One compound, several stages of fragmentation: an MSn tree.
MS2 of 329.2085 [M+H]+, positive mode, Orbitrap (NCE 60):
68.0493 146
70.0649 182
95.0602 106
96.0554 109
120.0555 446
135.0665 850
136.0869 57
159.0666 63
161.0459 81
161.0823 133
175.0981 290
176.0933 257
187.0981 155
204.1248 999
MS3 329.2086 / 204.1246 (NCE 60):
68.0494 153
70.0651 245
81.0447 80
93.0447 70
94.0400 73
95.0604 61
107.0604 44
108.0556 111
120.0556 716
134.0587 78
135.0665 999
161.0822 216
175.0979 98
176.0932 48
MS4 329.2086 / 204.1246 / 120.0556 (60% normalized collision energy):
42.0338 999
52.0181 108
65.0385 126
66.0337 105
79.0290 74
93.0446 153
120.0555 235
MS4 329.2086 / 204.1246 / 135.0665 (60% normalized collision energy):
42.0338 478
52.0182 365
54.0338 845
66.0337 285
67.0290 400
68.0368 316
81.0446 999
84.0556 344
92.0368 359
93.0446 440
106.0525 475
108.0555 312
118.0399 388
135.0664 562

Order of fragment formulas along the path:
C17H25N6O+, minus C7H11NO gives C10H14N5+, minus C4H8N2 gives C6H6N3+
C17H25N6O+, minus C7H11NO gives C10H14N5+, minus C4H7N gives C6H7N4+
Q: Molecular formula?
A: C17H24N6O
Q: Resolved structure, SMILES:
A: CC1CCCC1NC(=O)N1CCC(Nc2ccc3nccn3n2)C1
